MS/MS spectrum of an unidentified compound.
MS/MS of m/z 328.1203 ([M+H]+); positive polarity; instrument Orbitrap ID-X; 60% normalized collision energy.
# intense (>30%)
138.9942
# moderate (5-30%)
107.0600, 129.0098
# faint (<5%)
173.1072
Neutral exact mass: 327.1138. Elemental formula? C18H18ClN3O. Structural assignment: O=C(c1cccc(Cl)c1)N1CCC2CN(c3ccccn3)CC21.
